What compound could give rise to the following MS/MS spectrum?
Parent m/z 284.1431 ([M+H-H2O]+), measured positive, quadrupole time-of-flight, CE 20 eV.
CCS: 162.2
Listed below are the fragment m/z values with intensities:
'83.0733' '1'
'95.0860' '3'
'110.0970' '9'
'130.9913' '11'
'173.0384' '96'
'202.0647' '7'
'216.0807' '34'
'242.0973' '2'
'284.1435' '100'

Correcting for [M+H-H2O]+, the parent compound comes out at 284.1431 + 17.0033 = 301.1464 Da.
Searched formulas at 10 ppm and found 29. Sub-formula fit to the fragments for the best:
C11H17F2N7O +0.4 ppm, 93%
C13H23N3O3S +1.2 ppm, 100%
C11H25FNO5P +3.2 ppm, 92%
Evidence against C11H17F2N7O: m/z 130.9913 is matched only by C3H3N2O2S+ from C13H23N3O3S.
Going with C13H23N3O3S here - most fragments fit it, +1.2 ppm off, RDBE 4.
Fragment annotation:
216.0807 C8H14N3O2S+, loss of C5H8
202.0647 C7H12N3O2S+, loss of C6H10
173.0384 C6H9N2O2S+, loss of C7H13N
130.9913 C3H3N2O2S+, loss of C10H19N
110.0970 C7H12N+, loss of C6H10N2O2S
These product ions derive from CC(C)n1cc(S(=O)(=O)N2CCCC(C)(O)CC2)cn1, molecular formula C13H23N3O3S.
